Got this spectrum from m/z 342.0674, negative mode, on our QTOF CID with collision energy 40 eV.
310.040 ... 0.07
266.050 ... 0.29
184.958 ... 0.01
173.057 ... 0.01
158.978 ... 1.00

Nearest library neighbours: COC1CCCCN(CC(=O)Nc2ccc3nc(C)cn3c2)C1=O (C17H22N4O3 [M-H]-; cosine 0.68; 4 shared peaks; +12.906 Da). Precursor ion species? [M-H]-. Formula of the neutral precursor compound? C16H19Cl2NO3. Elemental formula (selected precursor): C16H18Cl2NO3-. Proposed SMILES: COC(=O)C1(NC(=O)Cc2ccc(Cl)c(Cl)c2)CCCCC1. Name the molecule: methyl 1-[2-(3,4-dichlorophenyl)acetamido]cyclohexane-1-carboxylate.
